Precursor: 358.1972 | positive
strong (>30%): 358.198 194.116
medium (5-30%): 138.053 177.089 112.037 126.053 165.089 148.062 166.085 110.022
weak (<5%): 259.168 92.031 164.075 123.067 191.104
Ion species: [M+H]+
Top-ranked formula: C15H22F3N7
Which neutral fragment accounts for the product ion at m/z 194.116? C6H8N6
Tentative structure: Cn1ncc2c(N)nc(NCCC3CCN(CC(F)(F)F)CC3)nc21
Instrument: Bruker timsTOF Pro 2
Collision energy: 20/40/60 eV combined
Collision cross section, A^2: 181.7
